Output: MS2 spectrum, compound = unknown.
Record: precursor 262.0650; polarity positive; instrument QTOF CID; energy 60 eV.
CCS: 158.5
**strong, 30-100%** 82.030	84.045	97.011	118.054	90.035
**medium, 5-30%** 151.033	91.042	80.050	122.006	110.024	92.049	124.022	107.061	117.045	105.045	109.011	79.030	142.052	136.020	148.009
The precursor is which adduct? [M+H]+. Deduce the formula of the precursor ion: C12H12N3O2S+. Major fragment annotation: 151.033 C7H7N2S+, 124.022 C6H6NS+, 122.006 C6H4NS+, 110.024 C5H4NO2+, 109.011 C6H5S+, 84.045 C4H6NO+, 82.030 C4H4NO+, 79.030 C4H3N2+. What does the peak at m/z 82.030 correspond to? C4H4NO+. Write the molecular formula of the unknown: C12H11N3O2S. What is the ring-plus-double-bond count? 9. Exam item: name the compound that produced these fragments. N-(3-cyano-4,5-dimethylthiophen-2-yl)-3-methyl-1,2-oxazole-5-carboxamide. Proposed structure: Cc1cc(C(=O)Nc2sc(C)c(C)c2C#N)on1.
